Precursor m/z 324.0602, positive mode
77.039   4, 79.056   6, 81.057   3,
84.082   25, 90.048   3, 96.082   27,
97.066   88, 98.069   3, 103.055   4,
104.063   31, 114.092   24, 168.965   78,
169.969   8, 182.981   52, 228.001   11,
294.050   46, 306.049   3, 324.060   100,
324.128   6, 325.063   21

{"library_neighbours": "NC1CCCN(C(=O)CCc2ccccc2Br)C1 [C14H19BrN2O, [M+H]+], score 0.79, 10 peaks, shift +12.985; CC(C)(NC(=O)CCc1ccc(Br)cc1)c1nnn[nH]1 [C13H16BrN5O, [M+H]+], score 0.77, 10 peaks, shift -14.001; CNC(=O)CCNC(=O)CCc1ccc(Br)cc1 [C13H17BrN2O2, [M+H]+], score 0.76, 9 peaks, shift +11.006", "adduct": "[M+H-H2O]+", "formula": "C15H20BrNO3", "smiles": "O=C(CCc1ccc(Br)cc1)NCC1(O)CCOCC1", "instrument": "Bruker timsTOF Pro 2", "collision_energy": "stepped 20/40/60 eV", "ccs": "168.4"}
